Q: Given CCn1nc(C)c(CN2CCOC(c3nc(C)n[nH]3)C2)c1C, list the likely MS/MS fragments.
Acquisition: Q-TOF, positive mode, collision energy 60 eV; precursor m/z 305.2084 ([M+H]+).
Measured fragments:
137.108 26 C8H13N2+
109.076 100 C6H9N2+
68.050 10 C4H6N+
